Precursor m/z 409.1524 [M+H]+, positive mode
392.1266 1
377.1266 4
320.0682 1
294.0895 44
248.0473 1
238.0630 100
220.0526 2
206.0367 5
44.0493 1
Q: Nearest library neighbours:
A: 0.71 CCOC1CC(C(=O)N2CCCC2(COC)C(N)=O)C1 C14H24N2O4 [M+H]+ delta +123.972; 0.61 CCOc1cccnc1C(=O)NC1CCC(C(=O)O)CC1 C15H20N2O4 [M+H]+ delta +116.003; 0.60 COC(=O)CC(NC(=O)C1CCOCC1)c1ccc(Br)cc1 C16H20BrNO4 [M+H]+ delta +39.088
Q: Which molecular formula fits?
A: C20H25ClN2O5
Q: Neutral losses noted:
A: CH4O (methanol) to 377.1266
Q: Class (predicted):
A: Organoheterocyclic compounds > Pyridines and derivatives > Hydropyridines
Q: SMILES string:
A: c1(Cl)ccccc1C1C(C(=O)OC)=C(C)NC(COCCN)=C1C(=O)OCC
Q: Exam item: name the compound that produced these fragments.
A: Levamlodipine
Q: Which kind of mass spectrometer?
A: Orbitrap ID-X
Q: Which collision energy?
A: NCE 15
